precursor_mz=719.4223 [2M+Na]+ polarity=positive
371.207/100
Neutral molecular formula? C18H28N4O3. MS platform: Bruker timsTOF Pro 2. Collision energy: 40 eV. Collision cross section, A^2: 277.2.
